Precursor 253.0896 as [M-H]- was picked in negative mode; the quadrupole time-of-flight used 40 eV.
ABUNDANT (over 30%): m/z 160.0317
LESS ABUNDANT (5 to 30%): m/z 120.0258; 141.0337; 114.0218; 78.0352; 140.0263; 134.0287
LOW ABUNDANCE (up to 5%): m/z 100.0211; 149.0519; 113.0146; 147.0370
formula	C14H11FN4
smiles	Fc1cccc2c(NCc3cccnc3)ncnc12
